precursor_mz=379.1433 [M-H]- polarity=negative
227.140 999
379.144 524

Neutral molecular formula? C19H25ClN2O4. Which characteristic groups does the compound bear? carboxylic acid; amide; benzene ring; piperazine; aryl chloride. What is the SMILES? CC(C)(CC(=O)O)CC(=O)N1CCN(C(=O)Cc2ccccc2Cl)CC1. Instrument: Bruker timsTOF Pro 2. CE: 20 eV. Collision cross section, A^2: 189.7.
